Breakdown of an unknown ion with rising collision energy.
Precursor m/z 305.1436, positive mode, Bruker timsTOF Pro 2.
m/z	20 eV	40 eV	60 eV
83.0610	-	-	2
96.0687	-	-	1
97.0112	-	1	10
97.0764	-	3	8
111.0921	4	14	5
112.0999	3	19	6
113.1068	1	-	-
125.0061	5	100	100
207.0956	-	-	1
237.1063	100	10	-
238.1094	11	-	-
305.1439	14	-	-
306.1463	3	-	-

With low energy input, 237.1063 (C12H17N2OS+) is the prominent product ion; with high energy input, 125.0061 (C6H5OS+) is.
1. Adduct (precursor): [M+H]+
2. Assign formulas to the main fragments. 237.1063 C12H17N2OS+; 125.0061 C6H5OS+; 112.0999 C6H12N2+; 111.0921 C6H11N2+
3. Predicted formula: C15H20N4OS
4. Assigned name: 1-ethyl-2-(1H-imidazol-2-yl)-4-(5-methylthiophene-2-carbonyl)piperazine
5. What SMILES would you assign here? CCN1CCN(C(=O)c2ccc(C)s2)CC1c1ncc[nH]1
